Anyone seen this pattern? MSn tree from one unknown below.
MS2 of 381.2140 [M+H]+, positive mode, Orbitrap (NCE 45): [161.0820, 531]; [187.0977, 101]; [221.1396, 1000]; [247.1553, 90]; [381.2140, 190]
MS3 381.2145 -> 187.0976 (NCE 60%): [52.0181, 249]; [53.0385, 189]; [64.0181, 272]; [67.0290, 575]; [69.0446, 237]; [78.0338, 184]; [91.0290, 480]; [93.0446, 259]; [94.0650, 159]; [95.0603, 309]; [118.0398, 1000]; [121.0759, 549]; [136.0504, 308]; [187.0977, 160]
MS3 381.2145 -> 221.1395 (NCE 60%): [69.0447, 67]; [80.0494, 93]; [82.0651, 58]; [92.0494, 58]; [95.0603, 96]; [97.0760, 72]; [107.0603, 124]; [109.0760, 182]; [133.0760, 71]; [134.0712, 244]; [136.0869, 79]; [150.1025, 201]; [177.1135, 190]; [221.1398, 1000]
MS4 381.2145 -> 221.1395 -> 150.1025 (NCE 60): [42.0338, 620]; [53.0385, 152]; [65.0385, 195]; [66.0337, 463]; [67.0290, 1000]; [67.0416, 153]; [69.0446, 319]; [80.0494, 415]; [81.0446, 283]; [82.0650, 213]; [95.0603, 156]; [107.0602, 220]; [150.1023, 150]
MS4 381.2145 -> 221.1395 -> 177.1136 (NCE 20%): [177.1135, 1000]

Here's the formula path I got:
C19H25N8O+ -(C9H14N4O)-> C10H11N4+
C19H25N8O+ -(C8H8N4)-> C11H17N4O+ -(C3H5NO)-> C8H12N3+
C19H25N8O+ -(C8H8N4)-> C11H17N4O+ -(C2H4O)-> C9H13N4+
Q: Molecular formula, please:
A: C19H24N8O
Q: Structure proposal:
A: Cc1cc(N2CCOCC2)nc(N2CCN(c3ccn4nccc4n3)CC2)n1
